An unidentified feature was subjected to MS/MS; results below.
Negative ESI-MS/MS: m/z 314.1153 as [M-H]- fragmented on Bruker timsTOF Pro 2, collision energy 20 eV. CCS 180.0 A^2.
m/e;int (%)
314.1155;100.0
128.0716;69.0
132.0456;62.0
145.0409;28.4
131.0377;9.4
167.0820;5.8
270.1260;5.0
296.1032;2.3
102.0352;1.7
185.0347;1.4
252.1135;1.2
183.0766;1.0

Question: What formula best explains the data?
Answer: C16H17N3O4
Question: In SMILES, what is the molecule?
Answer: O=C(O)C1CCCCN1C(=O)Cn1ncc2ccccc2c1=O
Question: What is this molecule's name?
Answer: (2R)-1-[2-(1-oxo-1,2-dihydrophthalazin-2-yl)acetyl]piperidine-2-carboxylic acid
